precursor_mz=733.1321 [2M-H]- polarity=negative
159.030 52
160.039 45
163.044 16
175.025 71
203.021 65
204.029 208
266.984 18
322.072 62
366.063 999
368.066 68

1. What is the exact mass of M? 367.0701
2. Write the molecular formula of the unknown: C14H16F3NO5S
3. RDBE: 6
4. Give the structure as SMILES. O=C(O)c1cc(NS(=O)(=O)CCC2CCCO2)cc(C(F)(F)F)c1
5. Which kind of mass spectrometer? Bruker timsTOF Pro 2
6. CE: 60 eV
7. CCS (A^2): 246.0
